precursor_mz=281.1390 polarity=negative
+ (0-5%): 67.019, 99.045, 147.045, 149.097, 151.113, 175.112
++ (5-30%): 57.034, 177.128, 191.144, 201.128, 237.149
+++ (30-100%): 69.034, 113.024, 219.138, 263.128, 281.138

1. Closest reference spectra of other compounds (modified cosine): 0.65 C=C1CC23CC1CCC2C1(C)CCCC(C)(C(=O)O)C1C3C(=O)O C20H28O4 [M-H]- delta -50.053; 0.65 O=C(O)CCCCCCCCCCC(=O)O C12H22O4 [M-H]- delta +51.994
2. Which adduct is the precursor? [M-H]-
3. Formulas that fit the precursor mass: C9H15FN10 (-0.9 ppm), C15H22O5 (-1.6 ppm), C8H22N6O3S (-4.0 ppm); 10 CHNOPSFCl formulas within 5 ppm
4. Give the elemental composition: C15H22O5
5. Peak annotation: 263.128 C15H19O4-, 237.149 C14H21O3-, 219.138 C14H19O2-, 201.128 C14H17O-, 191.144 C13H19O-, 113.024 C5H5O3-, 69.034 C4H5O-, 57.034 C3H5O-
6. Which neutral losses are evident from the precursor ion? H2O (water) to 263.128; CO2 (carbon dioxide) to 237.149
7. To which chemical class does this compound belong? Prenol lipids / Terpene lactones
8. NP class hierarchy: Terpenoids; Sesquiterpenoids; Lactarane sesquiterpenoids
9. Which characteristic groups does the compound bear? lactone, alcohol
10. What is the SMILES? CC1(C)CC2C(O)C3=C(CC(C)(O)C2C1)C(=O)OC3O
11. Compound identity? Lactarolide a
12. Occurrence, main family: Russulaceae
13. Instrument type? Orbitrap ID-X
14. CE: NCE 20/30/60 merged
